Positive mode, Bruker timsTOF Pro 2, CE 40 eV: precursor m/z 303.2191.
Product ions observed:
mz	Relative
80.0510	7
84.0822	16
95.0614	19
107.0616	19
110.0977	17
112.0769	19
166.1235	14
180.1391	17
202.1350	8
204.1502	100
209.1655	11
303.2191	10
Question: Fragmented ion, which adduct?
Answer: [M+H]+
Question: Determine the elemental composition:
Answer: C17H26N4O
Question: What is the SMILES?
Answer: Nc1cc(CN2CCC(CN3CCCCC3=O)CC2)ccn1
